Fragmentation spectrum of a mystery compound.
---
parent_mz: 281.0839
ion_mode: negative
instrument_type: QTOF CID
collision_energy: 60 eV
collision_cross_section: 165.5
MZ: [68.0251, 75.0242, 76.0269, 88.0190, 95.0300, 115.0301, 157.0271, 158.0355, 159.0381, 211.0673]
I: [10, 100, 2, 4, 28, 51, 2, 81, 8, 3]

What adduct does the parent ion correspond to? [M-H]-. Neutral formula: C15H11FN4O. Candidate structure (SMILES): c1c(F)cccc1C(=O)Nc1cccc(-n2cnnc2)c1.
